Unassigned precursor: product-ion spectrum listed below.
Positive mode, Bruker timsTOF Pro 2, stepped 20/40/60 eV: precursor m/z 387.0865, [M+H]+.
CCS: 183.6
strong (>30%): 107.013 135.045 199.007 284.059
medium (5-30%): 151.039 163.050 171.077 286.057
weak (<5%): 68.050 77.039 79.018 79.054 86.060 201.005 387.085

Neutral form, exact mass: 386.0784. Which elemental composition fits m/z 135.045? C8H7O2+. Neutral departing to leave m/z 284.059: C3H5NO3. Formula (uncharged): C15H18N2O8S. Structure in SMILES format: NC(=O)COC(=O)C1CC(O)CN1S(=O)(=O)c1ccc2c(c1)OCCO2. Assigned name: carbamoylmethyl (2S)-1-(2,3-dihydro-1,4-benzodioxine-6-sulfonyl)-4-hydroxypyrrolidine-2-carboxylate.
